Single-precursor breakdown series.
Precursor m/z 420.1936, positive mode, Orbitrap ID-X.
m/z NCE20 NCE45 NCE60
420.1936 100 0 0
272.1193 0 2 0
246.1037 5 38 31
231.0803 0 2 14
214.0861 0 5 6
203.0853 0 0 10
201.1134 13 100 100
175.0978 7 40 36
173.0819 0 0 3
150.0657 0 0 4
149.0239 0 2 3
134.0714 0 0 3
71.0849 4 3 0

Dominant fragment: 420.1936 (C22H23FN7O+) at low energy, 201.1134 (C11H13N4+) at high energy.
Q: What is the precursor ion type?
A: [M+H]+
Q: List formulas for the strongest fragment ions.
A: 246.1037 C13H13FN3O+; 201.1134 C11H13N4+; 175.0978 C9H11N4+
Q: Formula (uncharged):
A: C22H22FN7O
Q: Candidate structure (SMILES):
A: COc1ccc(-c2ncnc(N3CCN(c4nccn5nc(C)cc45)CC3)c2F)cc1
